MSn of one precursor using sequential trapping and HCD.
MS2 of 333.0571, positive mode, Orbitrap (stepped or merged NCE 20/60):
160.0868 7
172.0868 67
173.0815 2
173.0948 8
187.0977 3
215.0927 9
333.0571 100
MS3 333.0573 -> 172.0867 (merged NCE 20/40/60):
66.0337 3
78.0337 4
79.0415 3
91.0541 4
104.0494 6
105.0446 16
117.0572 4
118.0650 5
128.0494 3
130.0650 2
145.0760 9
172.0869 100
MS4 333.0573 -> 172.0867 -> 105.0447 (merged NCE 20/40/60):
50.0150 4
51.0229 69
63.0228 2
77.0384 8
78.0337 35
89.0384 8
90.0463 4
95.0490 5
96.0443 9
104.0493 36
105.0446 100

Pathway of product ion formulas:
C15H14ClN4OS+ -(C5H4ClNOS)-> C10H10N3+
Q: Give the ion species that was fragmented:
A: [M+H]+
Q: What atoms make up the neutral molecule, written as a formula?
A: C15H13ClN4OS
Q: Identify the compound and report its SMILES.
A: Cn1nc(-c2ccncc2)cc1CNC(=O)c1ccc(Cl)s1
